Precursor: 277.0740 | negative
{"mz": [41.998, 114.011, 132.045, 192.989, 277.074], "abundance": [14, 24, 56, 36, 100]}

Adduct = [M-H]-
Neutral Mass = 278.0822
Candidate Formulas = C8H15F4N2O2P (+2.0 ppm), C13H15N2O3P (-2.7 ppm), C14H15ClN2O2 (-3.3 ppm); 21 CHNOPSFCl formulas within 5 ppm
Formula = C14H15ClN2O2
Fragments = 114.011 C5H5ClN-; 41.998 CNO-
Name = 4-chloro-N-[4-(2-hydroxyethyl)phenyl]-1-methyl-1H-pyrrole-2-carboxamide
Smiles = Cn1cc(Cl)cc1C(=O)Nc1ccc(CCO)cc1
Instrument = Orbitrap ID-X, MSn scans merged into one pseudo-MS2
Collision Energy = NCE 20/30/40/60 merged
